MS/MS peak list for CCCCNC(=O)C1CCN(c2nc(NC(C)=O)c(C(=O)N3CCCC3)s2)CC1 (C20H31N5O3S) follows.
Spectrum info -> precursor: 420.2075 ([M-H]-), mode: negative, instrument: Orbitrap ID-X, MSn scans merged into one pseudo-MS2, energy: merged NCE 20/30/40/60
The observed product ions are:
(96.9860, 25),
(97.9700, 24),
(134.0718, 43),
(168.0348, 41),
(182.0018, 24) "C6H4N3O2S-",
(208.0540, 100) "C9H10N3OS-",
(349.1321, 71),
(420.2057, 65) "C20H30N5O3S-"
